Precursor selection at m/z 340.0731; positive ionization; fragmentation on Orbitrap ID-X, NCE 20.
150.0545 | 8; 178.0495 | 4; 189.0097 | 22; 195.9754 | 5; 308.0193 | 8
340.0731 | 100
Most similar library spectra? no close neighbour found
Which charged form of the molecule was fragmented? [M+H]+
Possible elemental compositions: C19H14ClNO3 (-1.2 ppm), C12H13F4N3O2S (-1.9 ppm), C18H6FN7 (-3.1 ppm), C7H16F3N5O3S2 (+3.4 ppm), C20H9F4N (-3.8 ppm); 49 CHNOPSFCl formulas within 5 ppm
Formula: C19H14ClNO3
Formula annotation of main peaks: 189.0097 C11H6ClO+, 178.0495 C9H8NO3+, 150.0545 C8H8NO2+
What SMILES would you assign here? O=C(Nc1ccc2c(c1)OCCO2)c1cccc2c(Cl)cccc12
Identify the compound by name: 5-chloro-N-(2,3-dihydro-1,4-benzodioxin-6-yl)-1-naphthamide
